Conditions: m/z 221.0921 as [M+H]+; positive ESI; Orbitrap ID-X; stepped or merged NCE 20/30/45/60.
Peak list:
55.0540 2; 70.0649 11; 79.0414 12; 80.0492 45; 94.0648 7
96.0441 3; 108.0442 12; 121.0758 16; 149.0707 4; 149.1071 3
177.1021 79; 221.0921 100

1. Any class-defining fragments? 70.0649 = pyrrolinium (proline/pyrrolidine immonium)
2. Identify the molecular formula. C11H12N2O3
3. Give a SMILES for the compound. O=C(O)C1CCCN1C(=O)c1ccncc1
